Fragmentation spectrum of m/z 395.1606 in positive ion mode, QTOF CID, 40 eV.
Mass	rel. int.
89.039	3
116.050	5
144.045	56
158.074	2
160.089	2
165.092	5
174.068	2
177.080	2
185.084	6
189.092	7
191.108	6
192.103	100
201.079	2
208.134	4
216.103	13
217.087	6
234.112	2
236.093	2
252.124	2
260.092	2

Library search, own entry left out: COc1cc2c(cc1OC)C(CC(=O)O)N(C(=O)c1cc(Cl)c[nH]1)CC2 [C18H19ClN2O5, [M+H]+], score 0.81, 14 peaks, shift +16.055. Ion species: [M+H]+. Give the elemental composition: C22H22N2O5. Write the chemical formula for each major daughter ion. 217.087 C13H13O3+; 216.103 C13H14NO2+; 192.103 C11H14NO2+; 191.108 C12H15O2+; 189.092 C12H13O2+; 185.084 C12H11NO+; 144.045 C9H6NO+; 116.050 C8H6N+. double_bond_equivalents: 13. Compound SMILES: COc1cc2c(cc1OC)C(CC(=O)O)N(C(=O)c1cc3ccccc3[nH]1)CC2. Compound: 2-[2-(1H-indole-2-carbonyl)-6,7-dimethoxy-1,2,3,4-tetrahydroisoquinolin-1-yl]acetic acid.
